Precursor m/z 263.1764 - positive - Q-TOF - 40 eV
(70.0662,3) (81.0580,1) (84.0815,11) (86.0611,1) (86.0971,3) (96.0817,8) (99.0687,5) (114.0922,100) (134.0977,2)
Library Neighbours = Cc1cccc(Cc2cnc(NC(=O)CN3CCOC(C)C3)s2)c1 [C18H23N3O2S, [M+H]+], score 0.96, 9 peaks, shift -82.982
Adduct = [M+H]+
Candidate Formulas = C12H23FN2O3 (-0.6 ppm), C8H22N8S (+1.2 ppm), C14H27ClO2 (-3.2 ppm), C15H22N2O2 (+3.8 ppm), C12H26N2O2S (-9.1 ppm); 8 CHNOPSFCl formulas within 10 ppm
Formula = C15H22N2O2
Precursor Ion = C15H23N2O2+
Smiles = CCc1cccc(NC(=O)CN2CCOC(C)C2)c1
